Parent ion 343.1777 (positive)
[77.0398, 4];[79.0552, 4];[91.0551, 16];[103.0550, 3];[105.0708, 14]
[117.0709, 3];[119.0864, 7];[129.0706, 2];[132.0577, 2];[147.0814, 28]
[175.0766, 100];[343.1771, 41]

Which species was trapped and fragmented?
[M+H]+
What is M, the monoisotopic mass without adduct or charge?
342.1692
Empirical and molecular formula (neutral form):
C18H22N4O3
Putative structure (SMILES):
O=C(c1cc(C2CC2)oc1C1CC1)N1CCOC(c2nncn2C)C1
Which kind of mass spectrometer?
Bruker timsTOF Pro 2
Collision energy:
20/40/60 eV combined
Collision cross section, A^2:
184.1
